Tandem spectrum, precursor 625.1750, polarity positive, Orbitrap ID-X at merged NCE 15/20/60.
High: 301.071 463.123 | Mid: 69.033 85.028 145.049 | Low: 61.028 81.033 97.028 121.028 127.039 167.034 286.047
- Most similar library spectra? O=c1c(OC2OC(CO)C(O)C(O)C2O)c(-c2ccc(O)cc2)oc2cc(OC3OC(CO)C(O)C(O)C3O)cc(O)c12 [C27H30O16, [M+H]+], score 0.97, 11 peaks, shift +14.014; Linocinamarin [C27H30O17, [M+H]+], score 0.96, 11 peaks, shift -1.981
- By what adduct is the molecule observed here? [M+H]+
- Which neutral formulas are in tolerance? C20H35F2N4O12PS (-0.1 ppm), C17H33F5N6O9S2 (+1.1 ppm), C28H32O16 (-2.1 ppm), C23H38ClFO14S (+3.6 ppm); 523 CHNOPSFCl formulas within 5 ppm
- Formula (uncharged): C28H32O16
- Precursor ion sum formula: C28H33O16+
- Structure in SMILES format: COc1cc(O)c2c(=O)c(OC3OC(CO)C(O)C(O)C3O)c(-c3ccc(OC4OC(CO)C(O)C(O)C4O)cc3)oc2c1
- What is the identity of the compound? Complanatuside
- Typical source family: Fabaceae
